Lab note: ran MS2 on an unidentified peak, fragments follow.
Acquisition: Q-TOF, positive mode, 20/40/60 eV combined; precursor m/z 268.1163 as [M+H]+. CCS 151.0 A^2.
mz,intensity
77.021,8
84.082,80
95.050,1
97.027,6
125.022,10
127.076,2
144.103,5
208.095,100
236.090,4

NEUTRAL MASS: 267.1082
PRECURSOR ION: C11H17F3NO3+
FRAGMENTS: 208.095 C9H13F3NO+, 125.022 C4H4F3O+, 84.082 C5H10N+
FORMULA: C11H16F3NO3
RDBE: 3
GROUPS: ester; amide; methoxy; trifluoromethyl
SMILES: C(CC(=O)NC1(C(=O)OC)CCCC1)C(F)(F)F
